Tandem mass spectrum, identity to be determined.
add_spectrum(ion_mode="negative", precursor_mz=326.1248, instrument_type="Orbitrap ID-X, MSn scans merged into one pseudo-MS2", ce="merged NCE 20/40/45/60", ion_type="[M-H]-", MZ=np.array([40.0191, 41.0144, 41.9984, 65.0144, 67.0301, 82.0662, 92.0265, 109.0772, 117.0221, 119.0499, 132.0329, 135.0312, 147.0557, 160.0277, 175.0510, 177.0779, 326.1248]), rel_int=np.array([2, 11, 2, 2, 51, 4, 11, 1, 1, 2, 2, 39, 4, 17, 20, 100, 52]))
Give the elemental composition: C16H17N5O3. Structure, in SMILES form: COc1cccc(-c2nnc(NC(=O)c3ccnn3C(C)C)o2)c1.
